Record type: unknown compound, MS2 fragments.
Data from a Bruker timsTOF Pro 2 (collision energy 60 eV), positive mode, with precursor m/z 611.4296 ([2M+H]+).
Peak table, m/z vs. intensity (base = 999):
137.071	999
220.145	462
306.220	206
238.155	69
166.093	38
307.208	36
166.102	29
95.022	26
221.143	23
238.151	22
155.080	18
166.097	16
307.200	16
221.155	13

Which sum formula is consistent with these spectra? C17H27N3O2. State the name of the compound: 4-(cyclopentyloxy)-1-[1-(propan-2-yl)-1H-imidazole-4-carbonyl]piperidine. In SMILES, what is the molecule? CC(C)n1cnc(C(=O)N2CCC(OC3CCCC3)CC2)c1.
